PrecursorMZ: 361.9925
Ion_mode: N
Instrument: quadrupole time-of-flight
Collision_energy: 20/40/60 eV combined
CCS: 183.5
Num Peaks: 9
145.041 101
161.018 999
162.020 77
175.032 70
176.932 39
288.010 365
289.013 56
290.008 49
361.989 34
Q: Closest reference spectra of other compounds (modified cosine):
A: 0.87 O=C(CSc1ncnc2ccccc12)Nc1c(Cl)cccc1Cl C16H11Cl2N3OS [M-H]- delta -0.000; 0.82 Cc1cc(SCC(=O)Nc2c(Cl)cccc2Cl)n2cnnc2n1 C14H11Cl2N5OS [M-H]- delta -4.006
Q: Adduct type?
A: [M-H]-
Q: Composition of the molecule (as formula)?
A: C16H11Cl2N3OS
Q: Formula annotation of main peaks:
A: 161.018 C8H5N2S-
Q: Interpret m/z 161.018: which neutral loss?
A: C8H5Cl2NO
Q: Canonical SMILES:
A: O=C(CSc1ncnc2ccccc12)Nc1ccc(Cl)cc1Cl
